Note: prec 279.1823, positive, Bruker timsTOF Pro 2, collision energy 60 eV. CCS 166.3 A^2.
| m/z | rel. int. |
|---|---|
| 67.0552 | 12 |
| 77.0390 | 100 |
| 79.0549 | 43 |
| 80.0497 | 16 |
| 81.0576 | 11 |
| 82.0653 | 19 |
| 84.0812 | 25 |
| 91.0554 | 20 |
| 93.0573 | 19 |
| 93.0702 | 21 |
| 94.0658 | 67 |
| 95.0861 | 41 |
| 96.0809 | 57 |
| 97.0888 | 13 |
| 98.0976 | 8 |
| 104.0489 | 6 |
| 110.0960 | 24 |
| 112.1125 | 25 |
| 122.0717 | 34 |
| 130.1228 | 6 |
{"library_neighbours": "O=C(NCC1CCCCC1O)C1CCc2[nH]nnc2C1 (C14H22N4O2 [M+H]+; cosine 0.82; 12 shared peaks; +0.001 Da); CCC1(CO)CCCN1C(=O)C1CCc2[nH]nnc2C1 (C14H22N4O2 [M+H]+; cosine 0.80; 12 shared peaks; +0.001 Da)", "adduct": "[M+H]+", "formula": "C14H22N4O2", "fragments": "122.0717 C6H8N3+, 112.1125 C7H14N+, 96.0809 C6H10N+, 95.0861 C7H11+, 94.0658 C6H8N+, 84.0812 C5H10N+, 79.0549 C6H7+, 77.0390 C6H5+", "groups": "amide; alcohol; piperidine", "smiles": "CC1CCCN(C(=O)C2CCc3[nH]nnc3C2)C1CO"}
